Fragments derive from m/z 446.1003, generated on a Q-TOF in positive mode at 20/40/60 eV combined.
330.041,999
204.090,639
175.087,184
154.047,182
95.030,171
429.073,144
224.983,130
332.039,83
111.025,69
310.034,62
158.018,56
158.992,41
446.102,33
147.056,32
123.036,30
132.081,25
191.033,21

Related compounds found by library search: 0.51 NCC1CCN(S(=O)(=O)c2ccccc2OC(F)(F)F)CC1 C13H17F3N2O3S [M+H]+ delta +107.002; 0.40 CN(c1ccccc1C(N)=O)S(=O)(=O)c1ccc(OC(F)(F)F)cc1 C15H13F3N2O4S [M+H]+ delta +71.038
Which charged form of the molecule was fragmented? [M+NH4]+
Best-fit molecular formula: C18H15F3N2O5S
SMILES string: O=C1CCC(=O)N1Cc1ccc(NS(=O)(=O)c2ccccc2OC(F)(F)F)cc1
